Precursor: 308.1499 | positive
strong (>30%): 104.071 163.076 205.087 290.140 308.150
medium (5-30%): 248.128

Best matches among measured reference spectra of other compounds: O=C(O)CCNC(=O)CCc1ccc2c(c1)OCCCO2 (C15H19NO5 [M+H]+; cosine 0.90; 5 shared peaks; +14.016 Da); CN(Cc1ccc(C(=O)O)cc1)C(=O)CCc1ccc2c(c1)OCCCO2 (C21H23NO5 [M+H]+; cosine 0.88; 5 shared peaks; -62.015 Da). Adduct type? [M+H]+. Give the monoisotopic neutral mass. 307.1420. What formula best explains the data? C16H21NO5. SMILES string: CN(CCC(=O)O)C(=O)CCc1ccc2c(c1)OCCCO2. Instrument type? Bruker timsTOF Pro 2. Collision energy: 20 eV. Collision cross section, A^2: 163.7.
